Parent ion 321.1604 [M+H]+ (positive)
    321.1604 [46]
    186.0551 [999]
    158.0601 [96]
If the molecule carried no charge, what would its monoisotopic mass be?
320.1525
Provide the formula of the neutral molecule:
C20H20N2O2
Main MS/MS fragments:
186.0551 C11H8NO2+, 158.0601 C10H8NO+
Molecular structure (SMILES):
Cc1cc(C)c(NC(=O)COc2cccc3cccnc23)c(C)c1
Instrument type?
Orbitrap ID-X
Energy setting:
20% (normalized)
